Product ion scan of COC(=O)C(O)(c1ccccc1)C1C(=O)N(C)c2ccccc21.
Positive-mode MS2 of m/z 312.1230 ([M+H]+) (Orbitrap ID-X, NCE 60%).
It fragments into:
# mz | Intensity | assignment
91.0538 | 0.13 | C7H7+
95.0487 | 0.13 | 
105.0330 | 0.96 | C7H5O+
105.0693 | 0.13 | C8H9+
120.0804 | 0.08 | C8H10N+
121.0641 | 0.17 | C8H9O+
133.0517 | 0.14 | C8H7NO+
148.0752 | 0.88 | C9H10NO+
206.0966 | 0.15 | C15H12N+
207.1039 | 0.78 | C15H13N+
219.0680 | 0.08 | C15H9NO+
222.1275 | 0.12 | C16H16N+
234.0912 | 1.00 | C16H12NO+
235.0991 | 0.08 | C16H13NO+
250.1231 | 0.06 | C17H16NO+
